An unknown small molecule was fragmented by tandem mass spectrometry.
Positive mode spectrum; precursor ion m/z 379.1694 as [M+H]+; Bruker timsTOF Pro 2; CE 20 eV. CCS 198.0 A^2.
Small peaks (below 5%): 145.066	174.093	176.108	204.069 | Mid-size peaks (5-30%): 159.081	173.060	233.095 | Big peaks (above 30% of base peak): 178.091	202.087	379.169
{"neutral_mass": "378.1613", "formula": "C19H26N2O4S", "groups": "sulfone, phenol, urea, benzene ring", "smiles": "CS(=O)(=O)C1CCC(NC(=O)N2CC=C(c3ccc(O)cc3)CC2)CC1"}
